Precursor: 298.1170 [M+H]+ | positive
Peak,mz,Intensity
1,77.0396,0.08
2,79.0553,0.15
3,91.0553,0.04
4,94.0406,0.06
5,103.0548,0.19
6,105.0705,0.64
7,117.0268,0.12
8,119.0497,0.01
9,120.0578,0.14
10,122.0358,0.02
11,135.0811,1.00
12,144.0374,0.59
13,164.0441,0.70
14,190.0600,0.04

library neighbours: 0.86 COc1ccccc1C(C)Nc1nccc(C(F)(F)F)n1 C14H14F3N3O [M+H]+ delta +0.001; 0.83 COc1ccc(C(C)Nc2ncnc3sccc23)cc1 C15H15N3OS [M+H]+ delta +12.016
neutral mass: 297.1089
formula: C14H14F3N3O
precursor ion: C14H15F3N3O+
fragments: 190.0600 C7H7F3N3+; 164.0441 C5H5F3N3+; 135.0811 C9H11O+; 103.0548 C8H7+
groups: methoxy; benzene ring; pyrimidine; trifluoromethyl
smiles: COc1cccc(C(C)Nc2nccc(C(F)(F)F)n2)c1
name: N-[1-(3-methoxyphenyl)ethyl]-4-(trifluoromethyl)pyrimidin-2-amine
instrument: Bruker timsTOF Pro 2
collision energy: 40 eV
ccs: 163.9
